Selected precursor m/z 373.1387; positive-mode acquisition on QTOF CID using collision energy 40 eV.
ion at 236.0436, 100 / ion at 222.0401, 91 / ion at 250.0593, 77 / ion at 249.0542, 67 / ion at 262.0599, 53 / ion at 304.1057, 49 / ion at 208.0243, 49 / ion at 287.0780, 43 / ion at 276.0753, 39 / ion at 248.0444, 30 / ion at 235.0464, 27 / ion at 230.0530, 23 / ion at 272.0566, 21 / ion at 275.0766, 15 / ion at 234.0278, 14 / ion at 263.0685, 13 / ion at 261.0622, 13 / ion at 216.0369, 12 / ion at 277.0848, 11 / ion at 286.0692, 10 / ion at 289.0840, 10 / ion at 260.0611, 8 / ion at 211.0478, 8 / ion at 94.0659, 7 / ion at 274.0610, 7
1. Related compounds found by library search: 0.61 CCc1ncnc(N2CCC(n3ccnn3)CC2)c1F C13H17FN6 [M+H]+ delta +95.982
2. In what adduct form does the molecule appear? [M+H]+
3. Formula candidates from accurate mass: C18H15F3N6 (+1.1 ppm), C12H25FN4O4S2 (+3.5 ppm), C21H22FO3P (+6.4 ppm), C14H26FO8P (-9.4 ppm); 114 CHNOPSFCl formulas within 10 ppm
4. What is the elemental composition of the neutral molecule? C18H15F3N6
5. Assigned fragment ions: 304.1057 C16H13F3N3+; 262.0599 C13H7F3N3+; 250.0593 C12H7F3N3+; 236.0436 C11H5F3N3+; 222.0401 C11H5F3N2+
6. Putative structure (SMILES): N#Cc1cnc2c(F)c(F)c(F)cc2c1N1CCC(Cn2ccnn2)CC1
7. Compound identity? 6,7,8-trifluoro-4-{4-[(1H-1,2,3-triazol-1-yl)methyl]piperidin-1-yl}quinoline-3-carbonitrile
